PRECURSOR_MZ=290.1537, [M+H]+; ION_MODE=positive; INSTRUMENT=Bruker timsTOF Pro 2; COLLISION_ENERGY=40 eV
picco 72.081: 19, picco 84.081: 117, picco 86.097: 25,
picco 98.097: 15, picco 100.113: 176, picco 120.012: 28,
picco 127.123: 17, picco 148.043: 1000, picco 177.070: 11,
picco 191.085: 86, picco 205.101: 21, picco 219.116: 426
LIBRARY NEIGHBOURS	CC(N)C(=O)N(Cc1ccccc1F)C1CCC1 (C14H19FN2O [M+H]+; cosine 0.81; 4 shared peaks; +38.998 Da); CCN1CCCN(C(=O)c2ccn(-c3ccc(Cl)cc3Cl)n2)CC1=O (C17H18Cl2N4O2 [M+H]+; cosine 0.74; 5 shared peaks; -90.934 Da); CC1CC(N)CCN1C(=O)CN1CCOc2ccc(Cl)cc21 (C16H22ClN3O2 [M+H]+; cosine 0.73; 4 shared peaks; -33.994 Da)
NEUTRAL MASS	289.1460
FORMULA	C12H23N3O3S
PRECURSOR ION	C12H24N3O3S+
FRAGMENTS	219.116 C9H19N2O2S+, 191.085 C7H15N2O2S+, 148.043 C5H10NO2S+, 100.113 C6H14N+, 84.081 C5H10N+
SMILES	CCC1C(=O)NCCCN1CCN1CCCS1(=O)=O
